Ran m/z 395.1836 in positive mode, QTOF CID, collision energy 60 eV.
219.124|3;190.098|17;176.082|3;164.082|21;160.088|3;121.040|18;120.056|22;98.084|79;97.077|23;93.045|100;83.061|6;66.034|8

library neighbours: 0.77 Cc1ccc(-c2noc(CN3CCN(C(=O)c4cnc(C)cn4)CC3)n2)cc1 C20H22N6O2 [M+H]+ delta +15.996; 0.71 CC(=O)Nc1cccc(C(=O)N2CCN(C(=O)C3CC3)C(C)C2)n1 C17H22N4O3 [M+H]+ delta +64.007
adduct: [M+H]+
formula: C20H22N6O3
precursor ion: C20H23N6O3+
fragments: 190.098 C10H12N3O+, 164.082 C8H10N3O+, 121.040 C6H5N2O+, 120.056 C6H6N3+, 98.084 C5H10N2+, 97.077 C5H9N2+, 93.045 C5H5N2+, 66.034 C4H4N+
smiles: COc1ccc(-c2noc(CN3CCN(C(=O)c4cnc(C)cn4)CC3)n2)cc1
